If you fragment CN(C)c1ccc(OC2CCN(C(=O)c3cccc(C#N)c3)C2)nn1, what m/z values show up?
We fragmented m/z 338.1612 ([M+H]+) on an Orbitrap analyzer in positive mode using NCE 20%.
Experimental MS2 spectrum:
{{130.029, 47}[C8H4NO+] {140.082, 100}[C6H10N3O+] {192.113, 3}[C10H14N3O+] {199.087, 49}[C12H11N2O+] {338.161, 70}[C18H20N5O2+]}
